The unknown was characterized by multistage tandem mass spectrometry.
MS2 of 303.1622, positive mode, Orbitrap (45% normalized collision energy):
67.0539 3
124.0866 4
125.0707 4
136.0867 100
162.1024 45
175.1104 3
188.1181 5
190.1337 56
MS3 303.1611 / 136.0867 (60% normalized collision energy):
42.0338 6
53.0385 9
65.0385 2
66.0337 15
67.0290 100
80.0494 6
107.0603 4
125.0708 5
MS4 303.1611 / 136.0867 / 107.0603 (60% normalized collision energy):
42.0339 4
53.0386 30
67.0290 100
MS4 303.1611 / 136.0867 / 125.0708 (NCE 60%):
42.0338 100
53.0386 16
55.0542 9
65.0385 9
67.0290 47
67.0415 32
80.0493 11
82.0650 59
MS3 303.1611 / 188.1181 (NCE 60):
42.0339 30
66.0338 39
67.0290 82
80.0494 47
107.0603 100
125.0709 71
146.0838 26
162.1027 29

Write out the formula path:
C16H20FN4O+, minus C9H10FNO gives C7H10N3+, minus CH3N gives C6H7N2+
C16H20FN4O+, minus C5H6FNO gives C11H14N3+
adduct	[M+H]+
formula	C16H19FN4O
smiles	Cc1cc(C)nc(N2CCC(COc3ccc(F)cn3)C2)n1
name	2-(3-{[(5-fluoropyridin-2-yl)oxy]methyl}pyrrolidin-1-yl)-4,6-dimethylpyrimidine
